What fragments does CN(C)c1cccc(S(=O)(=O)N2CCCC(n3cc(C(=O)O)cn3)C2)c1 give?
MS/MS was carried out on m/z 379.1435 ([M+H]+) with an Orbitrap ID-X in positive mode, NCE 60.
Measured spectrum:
**over 30%** 120.080
**5 to 30%** 42.034; 79.054; 82.065; 91.054; 93.069; 95.049; 105.057; 134.096; 138.091
**up to 5%** 80.049; 83.073; 84.080; 92.062; 103.054; 118.065; 119.073; 121.088; 136.075
